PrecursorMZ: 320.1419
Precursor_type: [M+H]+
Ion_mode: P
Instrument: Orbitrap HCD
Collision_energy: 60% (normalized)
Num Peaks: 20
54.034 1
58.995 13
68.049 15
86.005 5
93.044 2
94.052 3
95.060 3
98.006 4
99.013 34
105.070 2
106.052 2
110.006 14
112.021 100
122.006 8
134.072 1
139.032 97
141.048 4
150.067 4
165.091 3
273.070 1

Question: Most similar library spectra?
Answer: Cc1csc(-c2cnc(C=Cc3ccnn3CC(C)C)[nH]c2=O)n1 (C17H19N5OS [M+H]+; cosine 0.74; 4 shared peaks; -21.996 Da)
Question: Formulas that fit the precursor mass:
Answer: C16H21N3O2S (-2.6 ppm), C10H20F3N3O5 (-2.8 ppm), C14H15F2N7 (-3.4 ppm); 23 CHNOPSFCl formulas within 5 ppm
Question: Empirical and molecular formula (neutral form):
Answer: C16H21N3O2S
Question: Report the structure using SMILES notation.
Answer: c1(CCNCc2cnc(SC)nc2)ccc(OC)c(OC)c1
